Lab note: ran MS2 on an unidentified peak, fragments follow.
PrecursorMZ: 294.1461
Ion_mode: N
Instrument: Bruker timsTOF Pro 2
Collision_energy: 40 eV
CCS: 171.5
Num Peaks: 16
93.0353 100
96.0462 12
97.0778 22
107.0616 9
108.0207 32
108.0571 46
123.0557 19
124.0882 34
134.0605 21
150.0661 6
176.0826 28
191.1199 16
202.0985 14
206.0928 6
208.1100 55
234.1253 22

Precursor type [M-H]-; M(neutral) = 294.1461 + 1.0073 = 295.1534 Da.
formula_candidates=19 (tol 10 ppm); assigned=C14H21N3O4; error=+0.6 ppm; rdbe=6
MS2 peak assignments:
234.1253 C12H16N3O2-, loss of C2H4O2
208.1100 C10H14N3O2-, loss of C4H6O2
176.0826 C9H10N3O-, loss of C5H10O3
124.0882 C6H10N3-, loss of C8H10O4
108.0571 C5H6N3-, loss of C9H14O4
108.0207 C4H2N3O-, loss of C10H18O3
93.0353 C6H5O-, loss of C8H15N3O3
Matched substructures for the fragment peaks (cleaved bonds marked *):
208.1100 *n1cc(NC(=O)CC2(OC)CCC2)cn1
176.0826 *n1cc(NC(=O)CC2(*)CCC2)cn1
124.0882 *Nc1cnn(C(*)(C)C)c1
108.0207 *C(=O)Nc1cnn(*)c1
Output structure O=C(O)C(C)(C)n1cc(NC(=O)CC2(OC)CCC2)cn1, formula C14H21N3O4.
